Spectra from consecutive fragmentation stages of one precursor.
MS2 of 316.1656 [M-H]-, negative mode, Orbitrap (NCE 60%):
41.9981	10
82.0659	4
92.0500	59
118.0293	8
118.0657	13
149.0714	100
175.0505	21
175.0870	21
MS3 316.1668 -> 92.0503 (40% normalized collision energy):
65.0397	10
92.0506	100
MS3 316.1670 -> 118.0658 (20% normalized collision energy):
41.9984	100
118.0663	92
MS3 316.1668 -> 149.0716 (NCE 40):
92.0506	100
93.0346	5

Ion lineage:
C17H22N3O3- -(C11H16N2O3)-> C6H6N-
C17H22N3O3- -(C9H14N2O3)-> C8H8N-
C17H22N3O3- -(C9H13NO2)-> C8H9N2O-
{"formula": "C17H23N3O3", "smiles": "CNC(=O)c1cccc(NC(=O)C2(N3CCOCC3)CCC2)c1"}
